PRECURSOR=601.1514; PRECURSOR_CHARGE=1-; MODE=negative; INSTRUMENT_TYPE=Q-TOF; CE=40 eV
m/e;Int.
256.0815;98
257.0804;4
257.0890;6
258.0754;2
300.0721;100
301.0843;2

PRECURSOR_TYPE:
[2M-H]-
Best-fit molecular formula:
C13H16FNO4S
Composition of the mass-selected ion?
C26H31F2N2O8S2-
Assign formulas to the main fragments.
256.0815 C12H15FNO2S-
Tentative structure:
OC(=O)C1(C)CCN(S(=O)(=O)c2ccc(F)c(C)c2)C1
